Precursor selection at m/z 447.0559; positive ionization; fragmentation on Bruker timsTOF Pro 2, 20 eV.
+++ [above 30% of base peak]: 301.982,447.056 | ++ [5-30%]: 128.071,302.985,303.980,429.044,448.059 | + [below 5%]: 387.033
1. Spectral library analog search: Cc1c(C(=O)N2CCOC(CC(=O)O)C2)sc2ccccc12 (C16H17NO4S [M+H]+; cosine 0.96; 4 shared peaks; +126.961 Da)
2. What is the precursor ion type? [M+H]+
3. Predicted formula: C20H19BrN2O5
4. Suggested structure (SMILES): O=C(O)CC1CN(C(=O)c2cccc(NC(=O)c3cccc(Br)c3)c2)CCO1
